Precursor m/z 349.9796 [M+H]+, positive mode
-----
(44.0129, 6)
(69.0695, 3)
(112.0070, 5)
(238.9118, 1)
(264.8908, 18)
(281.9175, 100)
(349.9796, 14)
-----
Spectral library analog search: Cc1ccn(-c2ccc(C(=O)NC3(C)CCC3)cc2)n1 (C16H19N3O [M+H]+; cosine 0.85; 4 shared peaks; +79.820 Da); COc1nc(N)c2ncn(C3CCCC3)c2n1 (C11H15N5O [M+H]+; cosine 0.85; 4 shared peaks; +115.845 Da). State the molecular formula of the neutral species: C12H13ClINO. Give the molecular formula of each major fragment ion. 281.9175 C7H6ClINO+; 264.8908 C7H3ClIO+; 44.0129 CH2NO+. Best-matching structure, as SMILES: O=C(NC1CCCC1)c1cc(I)ccc1Cl. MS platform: Orbitrap ID-X. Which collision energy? NCE 30.
